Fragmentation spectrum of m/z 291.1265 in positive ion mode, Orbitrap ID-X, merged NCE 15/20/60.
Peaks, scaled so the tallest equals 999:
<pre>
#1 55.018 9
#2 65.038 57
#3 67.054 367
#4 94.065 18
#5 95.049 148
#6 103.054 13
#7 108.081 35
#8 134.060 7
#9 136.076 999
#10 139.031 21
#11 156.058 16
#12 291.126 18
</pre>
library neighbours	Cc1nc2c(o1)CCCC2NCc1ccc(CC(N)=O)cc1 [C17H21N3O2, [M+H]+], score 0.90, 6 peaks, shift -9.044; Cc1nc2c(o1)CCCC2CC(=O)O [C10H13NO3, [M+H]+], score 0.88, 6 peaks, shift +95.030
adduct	[M+H]+
candidate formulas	C11H16F2N4O3 (+0.6 ppm), C16H19ClN2O (+2.2 ppm), C14H15FN4O2 (+4.5 ppm); 15 CHNOPSFCl formulas within 5 ppm
formula	C16H19ClN2O
smiles	Cc1nc2c(o1)CCCC2NC(C)c1ccccc1Cl
